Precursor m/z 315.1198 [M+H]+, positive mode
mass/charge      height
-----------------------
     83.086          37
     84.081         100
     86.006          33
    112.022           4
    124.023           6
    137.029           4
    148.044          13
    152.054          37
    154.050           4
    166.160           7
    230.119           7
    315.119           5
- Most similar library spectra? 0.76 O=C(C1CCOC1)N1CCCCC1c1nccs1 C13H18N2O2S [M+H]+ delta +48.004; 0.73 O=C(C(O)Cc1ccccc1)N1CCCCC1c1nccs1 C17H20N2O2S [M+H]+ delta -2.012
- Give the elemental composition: C14H22N2O2S2
- Functional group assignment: sulfonamide; piperidine; thiazole
- Structure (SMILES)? O=S(=O)(CC1CCCC1)N1CCCCC1c1nccs1
- Instrument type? Bruker timsTOF Pro 2
- Energy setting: 40 eV
- Collision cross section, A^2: 169.4
